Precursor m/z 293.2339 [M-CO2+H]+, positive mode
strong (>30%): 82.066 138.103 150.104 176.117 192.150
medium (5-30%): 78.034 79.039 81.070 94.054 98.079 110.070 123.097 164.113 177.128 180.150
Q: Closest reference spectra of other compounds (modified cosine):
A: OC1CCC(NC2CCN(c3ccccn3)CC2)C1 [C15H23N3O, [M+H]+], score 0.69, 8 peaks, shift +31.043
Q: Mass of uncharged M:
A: 336.2161
Q: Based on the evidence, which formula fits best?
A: C17H28N4O3
Q: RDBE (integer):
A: 6
Q: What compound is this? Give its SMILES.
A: CC(C)c1nc(CC2CCN(C(=O)C(C(=O)O)C(C)C)CC2)n[nH]1
Q: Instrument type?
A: Bruker timsTOF Pro 2
Q: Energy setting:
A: 60 eV
Q: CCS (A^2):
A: 179.2
